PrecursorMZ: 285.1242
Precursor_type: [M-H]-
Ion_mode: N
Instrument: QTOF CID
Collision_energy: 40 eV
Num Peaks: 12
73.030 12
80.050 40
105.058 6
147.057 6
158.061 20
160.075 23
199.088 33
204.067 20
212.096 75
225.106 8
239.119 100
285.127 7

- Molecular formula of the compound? C16H18N2O3
- Detected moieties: carboxylic acid; amide; benzene ring
- Structure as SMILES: CC(Cc1ccc(NC(=O)c2cccn2C)cc1)C(=O)O
